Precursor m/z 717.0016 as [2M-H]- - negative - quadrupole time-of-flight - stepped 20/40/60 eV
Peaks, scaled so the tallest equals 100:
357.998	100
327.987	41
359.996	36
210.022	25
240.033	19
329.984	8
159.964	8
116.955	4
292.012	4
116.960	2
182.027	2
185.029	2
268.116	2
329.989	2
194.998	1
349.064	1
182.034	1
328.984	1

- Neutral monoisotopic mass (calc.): 359.0053
- Calculated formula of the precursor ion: C28H27Cl2N2O8S4-
- Peak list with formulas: 357.998 C14H13ClNO4S2-; 327.987 C13H11ClNO3S2-; 240.033 C10H10NO4S-; 210.022 C9H8NO3S-; 159.964 C5H3ClNOS-
- Assign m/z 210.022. C9H8NO3S-
- Which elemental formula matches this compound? C14H14ClNO4S2
- Rings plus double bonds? 8
- Predicted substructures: amide, sulfone, alcohol, benzene ring, thiophene, aryl chloride
- Structure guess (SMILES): O=C(NCc1ccc(S(=O)(=O)CCO)cc1)c1ccc(Cl)s1
- Compound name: 5-chloro-N-{[4-(2-hydroxyethanesulfonyl)phenyl]methyl}thiophene-2-carboxamide
